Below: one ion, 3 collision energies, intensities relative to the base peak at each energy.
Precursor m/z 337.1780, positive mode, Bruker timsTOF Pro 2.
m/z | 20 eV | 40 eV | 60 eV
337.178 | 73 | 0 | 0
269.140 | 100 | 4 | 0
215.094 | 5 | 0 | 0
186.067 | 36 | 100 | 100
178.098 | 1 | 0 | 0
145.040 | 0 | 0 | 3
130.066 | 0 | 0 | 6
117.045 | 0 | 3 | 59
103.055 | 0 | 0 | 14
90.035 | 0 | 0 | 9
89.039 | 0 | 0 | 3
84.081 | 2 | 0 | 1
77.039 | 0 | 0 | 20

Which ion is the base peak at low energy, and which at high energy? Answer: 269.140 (C15H17N4O+) and 186.067 (C10H8N3O+), respectively.
- Adduct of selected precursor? [M+H]+
- Neutral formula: C18H20N6O
- Putative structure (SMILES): Cc1nn(-c2ccccc2)nc1C(=O)N1CCCC(n2cccn2)C1
- Record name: 1-(5-methyl-2-phenyl-2H-1,2,3-triazole-4-carbonyl)-3-(1H-pyrazol-1-yl)piperidine
